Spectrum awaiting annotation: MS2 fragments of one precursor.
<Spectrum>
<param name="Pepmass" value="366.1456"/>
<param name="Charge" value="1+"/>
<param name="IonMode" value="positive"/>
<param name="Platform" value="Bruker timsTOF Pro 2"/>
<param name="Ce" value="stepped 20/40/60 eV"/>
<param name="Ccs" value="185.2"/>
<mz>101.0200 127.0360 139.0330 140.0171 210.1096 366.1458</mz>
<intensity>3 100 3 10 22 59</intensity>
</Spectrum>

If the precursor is [M+H]+, then M = 366.1456 - 1.0073 = 365.1383 Da.
87 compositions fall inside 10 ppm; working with C18H21F2N3OS (+2.7 ppm; RDBE 9).
MS2 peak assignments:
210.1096 C12H14F2N+, loss of C6H8N2OS
140.0171 C6H6NOS+, loss of C12H16F2N2
139.0330 C6H7N2S+, loss of C12H15F2NO
127.0360 C7H5F2+, loss of C11H17N3OS
Pieces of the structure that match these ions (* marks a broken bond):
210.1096 *C1CCN(Cc2ccc(F)c(F)c2)CC1
140.0171 *C(=O)c1nc(C)sc1C
127.0360 *Cc1ccc(F)c(F)c1
The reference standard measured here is N-{1-[(3,4-difluorophenyl)methyl]piperidin-4-yl}-2,5-dimethyl-1,3-thiazole-4-carboxamide, C18H21F2N3OS, Cc1nc(C(=O)NC2CCN(Cc3ccc(F)c(F)c3)CC2)c(C)s1.
